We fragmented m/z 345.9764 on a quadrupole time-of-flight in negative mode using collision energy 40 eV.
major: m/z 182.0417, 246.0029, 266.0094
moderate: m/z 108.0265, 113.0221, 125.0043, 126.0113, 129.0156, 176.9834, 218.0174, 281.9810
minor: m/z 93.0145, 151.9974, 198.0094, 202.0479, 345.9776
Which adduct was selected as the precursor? [M-H]-
Best-matching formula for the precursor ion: C13H7ClF2NO4S-
Annotated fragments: 266.0094 C12H6F2NO2S-; 246.0029 C12H5FNO2S-; 176.9834 C6H3F2O2S-; 126.0113 C6H5ClN-; 113.0221 C6H3F2-
Predicted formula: C13H8ClF2NO4S
Can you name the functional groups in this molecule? carboxylic acid; aniline nitrogen; sulfonamide; benzene ring; aryl fluoride; aryl chloride
Best-matching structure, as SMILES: O=C(O)c1cc(NS(=O)(=O)c2ccc(F)cc2F)ccc1Cl
Name: 2-chloro-5-(2,4-difluorobenzenesulfonamido)benzoic acid
